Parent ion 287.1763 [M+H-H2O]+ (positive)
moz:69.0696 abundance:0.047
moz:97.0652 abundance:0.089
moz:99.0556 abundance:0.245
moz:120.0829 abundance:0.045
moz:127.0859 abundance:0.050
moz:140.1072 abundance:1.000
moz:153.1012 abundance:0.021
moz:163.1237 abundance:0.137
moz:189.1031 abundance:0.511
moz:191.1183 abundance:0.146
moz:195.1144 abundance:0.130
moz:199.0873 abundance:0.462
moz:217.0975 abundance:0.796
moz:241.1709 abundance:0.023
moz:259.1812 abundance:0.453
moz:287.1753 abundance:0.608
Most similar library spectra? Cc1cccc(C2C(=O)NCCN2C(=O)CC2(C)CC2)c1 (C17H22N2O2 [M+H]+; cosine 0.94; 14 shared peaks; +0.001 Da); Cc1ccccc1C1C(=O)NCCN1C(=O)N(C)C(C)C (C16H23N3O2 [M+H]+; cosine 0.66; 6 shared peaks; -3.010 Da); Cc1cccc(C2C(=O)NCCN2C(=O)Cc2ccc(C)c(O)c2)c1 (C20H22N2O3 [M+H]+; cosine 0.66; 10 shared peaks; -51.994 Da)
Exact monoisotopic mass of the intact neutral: 304.1787
Write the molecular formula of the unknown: C17H24N2O3
Top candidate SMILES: COCc1ccc(C2CCCN2C(=O)NC2C=CCCC2)o1
Instrument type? Bruker timsTOF Pro 2
Energy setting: 20 eV
Collision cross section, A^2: 171.0
